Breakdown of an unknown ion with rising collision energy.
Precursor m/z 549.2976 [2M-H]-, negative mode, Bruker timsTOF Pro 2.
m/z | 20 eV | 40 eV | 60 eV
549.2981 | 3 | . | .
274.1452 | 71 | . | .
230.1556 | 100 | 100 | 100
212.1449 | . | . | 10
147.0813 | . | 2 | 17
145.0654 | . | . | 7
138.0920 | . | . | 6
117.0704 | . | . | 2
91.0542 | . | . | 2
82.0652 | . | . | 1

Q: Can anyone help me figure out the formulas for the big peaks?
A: 274.1452 C16H20NO3-; 230.1556 C15H20NO-
Q: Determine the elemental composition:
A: C16H21NO3
Q: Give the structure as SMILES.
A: CC(C)CC1(NC(=O)c2cccc(CC(=O)O)c2)CC1
